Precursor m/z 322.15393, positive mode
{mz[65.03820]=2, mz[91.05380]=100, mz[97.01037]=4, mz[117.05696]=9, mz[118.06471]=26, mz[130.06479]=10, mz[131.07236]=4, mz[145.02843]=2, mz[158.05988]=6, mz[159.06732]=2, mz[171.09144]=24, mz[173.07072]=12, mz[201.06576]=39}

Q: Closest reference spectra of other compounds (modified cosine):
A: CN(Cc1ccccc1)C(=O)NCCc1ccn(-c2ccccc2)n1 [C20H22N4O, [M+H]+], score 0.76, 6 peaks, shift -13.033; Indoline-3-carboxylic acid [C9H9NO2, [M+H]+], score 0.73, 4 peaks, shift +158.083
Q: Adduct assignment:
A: [M+H]+
Q: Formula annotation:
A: C19H19N3O2
Q: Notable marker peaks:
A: 91.05380 = benzyl/tropylium
Q: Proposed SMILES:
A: CC(NC(=O)OCc1ccccc1)c1ncc(-c2ccccc2)[nH]1
Q: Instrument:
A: Orbitrap ID-X
Q: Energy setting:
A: 60% (normalized)
